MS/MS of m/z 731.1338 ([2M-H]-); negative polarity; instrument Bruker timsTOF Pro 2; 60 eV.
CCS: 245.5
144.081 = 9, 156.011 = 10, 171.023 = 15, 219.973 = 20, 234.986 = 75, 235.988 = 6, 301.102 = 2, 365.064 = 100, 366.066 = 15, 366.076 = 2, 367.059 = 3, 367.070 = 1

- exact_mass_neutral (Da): 366.0708
- What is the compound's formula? C16H18N2O4S2
- Give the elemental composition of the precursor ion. C32H35N4O8S4-
- Interpreted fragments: 219.973 C6H6NO4S2-, 156.011 C6H6NO2S-, 144.081 C10H10N-
- Which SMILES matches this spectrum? c1cc2c(cc1C)CCC2NS(=O)(=O)c1cccc(S(N)(=O)=O)c1
- What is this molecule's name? N1-(5-methyl-2,3-dihydro-1H-inden-1-yl)benzene-1,3-disulfonamide
